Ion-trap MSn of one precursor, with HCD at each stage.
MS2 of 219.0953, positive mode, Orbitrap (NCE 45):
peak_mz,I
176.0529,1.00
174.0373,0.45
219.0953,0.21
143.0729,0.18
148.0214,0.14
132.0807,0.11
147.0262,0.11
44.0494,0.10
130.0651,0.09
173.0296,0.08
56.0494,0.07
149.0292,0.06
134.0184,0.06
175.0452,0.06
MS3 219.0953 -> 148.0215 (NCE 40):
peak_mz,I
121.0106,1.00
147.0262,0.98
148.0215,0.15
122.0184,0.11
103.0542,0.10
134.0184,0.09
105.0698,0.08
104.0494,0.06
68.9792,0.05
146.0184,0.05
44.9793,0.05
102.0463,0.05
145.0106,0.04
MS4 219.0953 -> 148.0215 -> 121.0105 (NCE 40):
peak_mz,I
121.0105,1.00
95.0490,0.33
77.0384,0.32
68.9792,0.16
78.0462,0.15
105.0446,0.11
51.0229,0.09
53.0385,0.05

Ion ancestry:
C12H15N2S+ -(C4H9N)-> C8H6NS+ -(CHN)-> C7H5S+
Ion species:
[M+H]+
Chemical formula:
C12H14N2S
Output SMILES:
c1cc(N2CCNCC2)c2ccsc2c1
